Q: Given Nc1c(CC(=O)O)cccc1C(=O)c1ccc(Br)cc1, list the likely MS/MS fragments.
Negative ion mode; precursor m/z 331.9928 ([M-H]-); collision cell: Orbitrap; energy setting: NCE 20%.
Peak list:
78.9183 = 44 Br- / 208.0758 = 8 C14H10NO- / 260.0070 = 5 C13H11BrN- / 285.9863 = 3 C14H9BrNO- / 288.0016 = 100 C14H11BrNO-
